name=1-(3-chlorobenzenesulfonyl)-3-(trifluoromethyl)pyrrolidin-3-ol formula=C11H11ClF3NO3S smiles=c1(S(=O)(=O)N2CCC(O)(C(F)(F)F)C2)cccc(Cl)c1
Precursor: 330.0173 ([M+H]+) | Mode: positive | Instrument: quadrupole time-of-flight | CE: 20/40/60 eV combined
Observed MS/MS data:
74.015	50
75.023	183
91.036	28
92.031	27
111.000	999
116.031	28
136.037	75
138.053	312
139.007	51
154.047	210
174.962	288
330.018	441
CCS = 161.9
